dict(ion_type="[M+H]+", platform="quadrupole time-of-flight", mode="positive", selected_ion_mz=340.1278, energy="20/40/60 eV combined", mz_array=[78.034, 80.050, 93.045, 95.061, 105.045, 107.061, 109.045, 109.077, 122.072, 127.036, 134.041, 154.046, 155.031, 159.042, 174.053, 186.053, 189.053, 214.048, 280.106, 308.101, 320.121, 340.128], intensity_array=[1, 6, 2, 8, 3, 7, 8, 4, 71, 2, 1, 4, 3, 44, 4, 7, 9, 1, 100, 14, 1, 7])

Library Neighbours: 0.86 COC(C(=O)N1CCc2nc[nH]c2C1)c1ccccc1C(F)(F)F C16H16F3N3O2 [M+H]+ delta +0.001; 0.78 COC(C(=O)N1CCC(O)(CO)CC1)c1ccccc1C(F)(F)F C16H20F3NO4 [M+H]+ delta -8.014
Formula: C16H16F3N3O2
Fragments: 308.101 C15H13F3N3O+, 280.106 C14H13F3N3+, 189.053 C9H8F3O+, 159.042 C8H6F3+, 122.072 C6H8N3+
Smiles: COC(C(=O)N1CCc2cn[nH]c2C1)c1ccccc1C(F)(F)F
Name: 2-methoxy-1-{1H,4H,5H,6H,7H-pyrazolo[3,4-c]pyridin-6-yl}-2-[2-(trifluoromethyl)phenyl]ethan-1-one
